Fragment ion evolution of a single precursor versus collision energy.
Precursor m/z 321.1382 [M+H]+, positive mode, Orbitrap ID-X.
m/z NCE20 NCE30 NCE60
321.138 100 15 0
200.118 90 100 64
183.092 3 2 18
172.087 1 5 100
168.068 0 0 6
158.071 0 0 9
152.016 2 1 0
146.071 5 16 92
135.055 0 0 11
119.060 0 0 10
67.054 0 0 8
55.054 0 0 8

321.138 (C15H21N4O2S+) dominates at low energy and 172.087 (C10H10N3+) at high energy.
Which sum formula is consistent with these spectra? C15H20N4O2S
Top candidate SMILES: Cc1ccc(C#N)c(N2CCCC(NS(=O)(=O)C3CC3)C2)n1
Name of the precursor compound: N-[1-(3-cyano-6-methylpyridin-2-yl)piperidin-3-yl]cyclopropanesulfonamide
